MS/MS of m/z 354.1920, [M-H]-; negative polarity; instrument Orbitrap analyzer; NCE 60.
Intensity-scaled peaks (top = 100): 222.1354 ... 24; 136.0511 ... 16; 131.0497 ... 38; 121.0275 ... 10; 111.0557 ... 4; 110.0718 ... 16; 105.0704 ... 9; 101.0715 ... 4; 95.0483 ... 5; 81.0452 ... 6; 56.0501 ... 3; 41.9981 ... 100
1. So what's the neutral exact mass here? 355.2008
2. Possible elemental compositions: C14H26ClN9 (-2.0 ppm), C11H29N7O4S (-2.5 ppm), C19H33NOS2 (-3.0 ppm), C15H30FNO7 (-3.8 ppm), C19H25N5O2 (-4.4 ppm); 16 CHNOPSFCl formulas within 5 ppm
3. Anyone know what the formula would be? C19H25N5O2
4. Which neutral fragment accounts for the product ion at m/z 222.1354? C9H8O
5. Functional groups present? amide; urea; benzene ring; piperazine; pyrazole
6. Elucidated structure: Cc1ccc(CC(=O)N2CCN(C(=O)Nc3cc(C)nn3C)CC2)cc1
